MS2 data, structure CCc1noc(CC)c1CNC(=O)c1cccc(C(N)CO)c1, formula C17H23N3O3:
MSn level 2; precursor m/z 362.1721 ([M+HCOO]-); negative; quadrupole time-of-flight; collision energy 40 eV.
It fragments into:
intense (> 30 %): 147.056 / 149.072 / 284.140
moderate (5–30 %): 286.155 / 179.082
CCS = 197.9
